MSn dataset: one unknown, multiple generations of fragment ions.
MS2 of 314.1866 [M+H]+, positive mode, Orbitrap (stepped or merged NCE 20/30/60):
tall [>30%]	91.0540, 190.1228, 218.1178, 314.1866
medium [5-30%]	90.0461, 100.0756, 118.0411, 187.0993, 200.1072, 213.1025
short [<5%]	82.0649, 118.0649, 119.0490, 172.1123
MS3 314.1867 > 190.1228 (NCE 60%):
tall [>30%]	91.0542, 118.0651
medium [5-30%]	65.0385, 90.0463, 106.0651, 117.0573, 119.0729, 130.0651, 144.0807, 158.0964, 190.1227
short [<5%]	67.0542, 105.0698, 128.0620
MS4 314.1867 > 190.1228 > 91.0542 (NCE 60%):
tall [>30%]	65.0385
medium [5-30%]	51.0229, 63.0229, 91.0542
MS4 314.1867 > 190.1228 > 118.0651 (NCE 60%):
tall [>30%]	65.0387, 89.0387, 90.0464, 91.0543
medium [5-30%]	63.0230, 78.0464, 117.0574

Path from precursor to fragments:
C18H24N3O2+ -(C6H8N2O)-> C12H16NO+ -(C5H9NO)-> C7H7+
C18H24N3O2+ -(C6H8N2O)-> C12H16NO+ -(C4H8O)-> C8H8N+
- Neutral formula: C18H23N3O2
- What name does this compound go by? (1-{4-[(3,5-dimethyl-1H-pyrazol-1-yl)methyl]benzoyl}pyrrolidin-3-yl)methanol
- Which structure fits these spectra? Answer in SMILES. c1cc(Cn2nc(C)cc2C)ccc1C(=O)N1CCC(CO)C1
